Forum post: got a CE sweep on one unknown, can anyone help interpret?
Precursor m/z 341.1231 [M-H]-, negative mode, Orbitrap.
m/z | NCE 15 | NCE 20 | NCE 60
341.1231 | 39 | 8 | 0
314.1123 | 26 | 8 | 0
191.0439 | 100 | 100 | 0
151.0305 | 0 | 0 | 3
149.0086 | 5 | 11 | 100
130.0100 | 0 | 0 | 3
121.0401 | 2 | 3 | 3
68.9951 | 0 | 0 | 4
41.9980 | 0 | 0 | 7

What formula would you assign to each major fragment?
314.1123 C14H15F3N3O2-; 191.0439 C7H6F3N2O-
Candidate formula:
C15H17F3N4O2
Compound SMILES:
CC(C(=O)NC1(C#N)CCCCC1)n1nc(C(F)(F)F)ccc1=O
